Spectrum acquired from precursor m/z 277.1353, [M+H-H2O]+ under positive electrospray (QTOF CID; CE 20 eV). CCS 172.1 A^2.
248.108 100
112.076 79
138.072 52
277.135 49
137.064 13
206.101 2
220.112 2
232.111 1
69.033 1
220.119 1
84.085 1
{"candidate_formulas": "C16H23O3P (+0.4 ppm), C15H19FN2O3 (+2.1 ppm), C13H16F2N6 (-6.3 ppm); 25 CHNOPSFCl formulas within 10 ppm", "formula": "C15H19FN2O3", "fragments": "248.108 C14H15FNO2+, 138.072 C8H9FN+, 137.064 C8H8FN+, 112.076 C6H10NO+", "smiles": "CC1(C(=O)NCc2ccc(CO)c(F)c2)CCC(=O)NC1", "name": "N-{[3-fluoro-4-(hydroxymethyl)phenyl]methyl}-3-methyl-6-oxopiperidine-3-carboxamide"}
